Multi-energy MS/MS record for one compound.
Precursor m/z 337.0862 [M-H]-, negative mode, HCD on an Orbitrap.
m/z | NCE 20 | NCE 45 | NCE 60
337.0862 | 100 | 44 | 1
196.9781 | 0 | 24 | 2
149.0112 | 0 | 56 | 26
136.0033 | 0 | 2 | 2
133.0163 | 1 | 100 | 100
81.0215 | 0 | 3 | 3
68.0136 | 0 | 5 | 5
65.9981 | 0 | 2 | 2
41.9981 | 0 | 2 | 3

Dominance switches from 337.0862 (C15H17N2O5S-) to 133.0163 (C7H3NO2-) across the collision energy range.
Q: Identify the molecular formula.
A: C15H18N2O5S
Q: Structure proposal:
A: O=c1[nH]c2ccc(S(=O)(=O)N3CCOC4(CCCC4)C3)cc2o1
